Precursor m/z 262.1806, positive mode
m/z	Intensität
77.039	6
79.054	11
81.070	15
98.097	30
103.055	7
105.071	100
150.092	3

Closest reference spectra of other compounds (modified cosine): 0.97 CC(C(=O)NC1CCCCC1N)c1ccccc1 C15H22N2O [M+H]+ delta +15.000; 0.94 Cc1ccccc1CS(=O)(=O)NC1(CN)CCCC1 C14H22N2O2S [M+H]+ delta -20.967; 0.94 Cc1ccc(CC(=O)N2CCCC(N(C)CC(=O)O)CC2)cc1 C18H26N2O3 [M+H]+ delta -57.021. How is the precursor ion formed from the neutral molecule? [M+H]+. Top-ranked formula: C16H23NO2. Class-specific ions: 77.039 = phenyl. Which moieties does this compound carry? amide, methoxy, benzene ring. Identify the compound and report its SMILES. COC1CCCCC1NC(=O)C(C)c1ccccc1. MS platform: Bruker timsTOF Pro 2. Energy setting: 40 eV. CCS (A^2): 159.7.
